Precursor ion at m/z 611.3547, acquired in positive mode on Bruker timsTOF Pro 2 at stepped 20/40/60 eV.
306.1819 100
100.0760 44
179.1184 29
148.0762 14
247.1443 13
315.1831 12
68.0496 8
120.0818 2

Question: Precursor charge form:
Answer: [2M+H]+
Question: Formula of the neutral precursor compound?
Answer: C16H23N3O3
Question: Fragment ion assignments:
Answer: 306.1819 C16H24N3O3+; 247.1443 C14H19N2O2+; 179.1184 C10H15N2O+; 148.0762 C9H10NO+; 100.0760 C5H10NO+
Question: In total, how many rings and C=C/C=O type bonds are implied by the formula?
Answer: 7
Question: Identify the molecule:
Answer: (2S,4S)-4-methoxy-N-methyl-N-{[4-(methylcarbamoyl)phenyl]methyl}pyrrolidine-2-carboxamide
Question: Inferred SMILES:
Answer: CNC(=O)c1ccc(CN(C)C(=O)C2CC(OC)CN2)cc1
